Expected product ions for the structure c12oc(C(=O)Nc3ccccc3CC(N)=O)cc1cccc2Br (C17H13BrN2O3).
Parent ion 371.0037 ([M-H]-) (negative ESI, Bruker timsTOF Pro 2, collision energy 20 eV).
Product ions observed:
78.918:3 (Br-), 132.046:29 (C8H6NO-), 175.052:13 (C9H7N2O2-), 194.945:22 (C8H4BrO-), 309.988:4 (C16H9BrNO-), 327.998:32 (C16H11BrNO2-), 371.004:100 (C17H12BrN2O3-).
CCS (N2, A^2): 178.2
